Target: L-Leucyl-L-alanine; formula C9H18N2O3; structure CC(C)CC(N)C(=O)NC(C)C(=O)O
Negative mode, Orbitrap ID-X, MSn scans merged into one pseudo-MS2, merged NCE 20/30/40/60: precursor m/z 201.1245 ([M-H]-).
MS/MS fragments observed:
m/z,Intensität [%],Zuordnung
72.045,2,C3H6NO-
82.066,4,C5H8N-
88.040,54,C3H6NO2-
129.103,3,C6H13N2O-
140.108,8,C8H14NO-
157.135,45,C8H17N2O-
201.124,100,C9H17N2O3-
